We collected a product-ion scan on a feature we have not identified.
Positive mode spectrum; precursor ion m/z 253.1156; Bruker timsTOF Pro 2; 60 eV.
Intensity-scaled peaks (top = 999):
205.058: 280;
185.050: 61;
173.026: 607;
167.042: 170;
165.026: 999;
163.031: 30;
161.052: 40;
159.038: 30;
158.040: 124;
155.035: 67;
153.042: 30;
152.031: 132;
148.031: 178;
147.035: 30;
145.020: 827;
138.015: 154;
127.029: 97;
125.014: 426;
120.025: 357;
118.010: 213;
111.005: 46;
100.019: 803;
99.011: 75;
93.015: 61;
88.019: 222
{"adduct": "[M+H]+", "precursor_ion": "C13H15F2N2O+", "formula": "C13H14F2N2O", "rdbe": "7", "smiles": "CC(O)C1CCN(c2c(F)cc(C#N)cc2F)C1"}
